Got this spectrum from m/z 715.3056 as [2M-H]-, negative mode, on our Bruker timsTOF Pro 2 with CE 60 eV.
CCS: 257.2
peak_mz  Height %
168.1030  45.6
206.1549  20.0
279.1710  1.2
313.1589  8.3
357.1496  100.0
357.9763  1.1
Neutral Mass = 358.1562
Formula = C16H26N2O5S
Smiles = CS(=O)(=O)N1CCCC(C(=O)N2C(C(=O)O)CC3CCCCC32)C1
